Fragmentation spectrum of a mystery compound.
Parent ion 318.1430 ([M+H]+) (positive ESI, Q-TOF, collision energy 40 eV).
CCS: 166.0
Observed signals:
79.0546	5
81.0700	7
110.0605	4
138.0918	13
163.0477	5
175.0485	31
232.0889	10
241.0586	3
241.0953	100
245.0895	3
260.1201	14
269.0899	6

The [M+H]+ assignment implies a neutral mass of 318.1430 - 1.0073 = 317.1357 Da.
Formula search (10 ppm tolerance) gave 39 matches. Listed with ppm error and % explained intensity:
C9H16FN9O3 -0.9 ppm, 92%
C14H18F3N3O2 +1.9 ppm, 95%
C10H20N7O3P -2.5 ppm, 88%
C12H23N5OS2 +4.2 ppm, 88%
The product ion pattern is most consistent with C14H18F3N3O2 (mass error +1.9 ppm, RDBE 6).
MS2 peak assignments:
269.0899 C13H12F3N2O+, loss of CH7NO
245.0895 C11H12F3N2O+, loss of C3H7NO
241.0953 C12H12F3N2+, loss of C2H7NO2
175.0485 C7H6F3N2+, loss of C7H13NO2
163.0477 C6H6F3N2+, loss of C8H13NO2
138.0918 C8H12NO+, loss of C6H7F3N2O
110.0605 C6H8NO+, loss of C8H11F3N2O
81.0700 C6H9+, loss of C8H10F3N3O2
79.0546 C6H7+, loss of C8H12F3N3O2
Record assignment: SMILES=CNC(=O)CC1(O)CCCN(c2ccc(C(F)(F)F)cn2)C1; formula=C14H18F3N3O2
